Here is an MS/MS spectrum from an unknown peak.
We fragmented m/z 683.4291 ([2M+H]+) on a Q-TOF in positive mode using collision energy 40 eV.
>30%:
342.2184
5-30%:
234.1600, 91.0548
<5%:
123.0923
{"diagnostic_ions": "91.0548 = benzyl/tropylium", "formula": "C20H27N3O2", "rdbe": "9", "groups": "amide, benzene ring, pyrazole", "smiles": "Cc1n[nH]c(C)c1C(C)C(=O)NC1CCCC1OCc1ccccc1"}
